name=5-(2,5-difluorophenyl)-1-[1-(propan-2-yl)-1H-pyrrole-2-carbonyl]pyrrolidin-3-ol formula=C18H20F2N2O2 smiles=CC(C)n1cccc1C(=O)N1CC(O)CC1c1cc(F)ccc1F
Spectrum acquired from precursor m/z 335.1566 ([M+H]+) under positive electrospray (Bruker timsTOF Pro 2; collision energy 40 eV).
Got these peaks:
86.024 ... 9
94.029 ... 100
101.039 ... 4
121.045 ... 8
127.036 ... 2
136.076 ... 52
141.052 ... 29
145.045 ... 6
162.072 ... 3
164.044 ... 4
165.052 ... 33
180.063 ... 3
182.078 ... 53
200.089 ... 11
293.110 ... 2
CCS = 172.4
